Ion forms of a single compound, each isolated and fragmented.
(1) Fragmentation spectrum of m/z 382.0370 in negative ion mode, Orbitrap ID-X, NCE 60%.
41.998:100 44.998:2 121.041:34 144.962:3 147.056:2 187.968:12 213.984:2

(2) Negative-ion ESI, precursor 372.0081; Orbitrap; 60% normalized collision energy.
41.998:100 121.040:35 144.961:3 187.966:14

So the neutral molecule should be 337.0388 from 382.0370 as [M+HCOO]-; 337.0387 from 372.0081 as [M+Cl]-.
Formula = C15H13Cl2N3O2
Fragments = from the [M+HCOO]- precursor, 187.968 C7H4Cl2NO-, 144.962 C6H3Cl2-, 121.041 C6H5N2O-, 41.998 CNO-
Name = N-{2-[(3,4-dichlorobenzoyl)amino]ethyl}isonicotinamide
Smiles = O=C(NCCNC(=O)c1ccc(Cl)c(Cl)c1)c1ccncc1
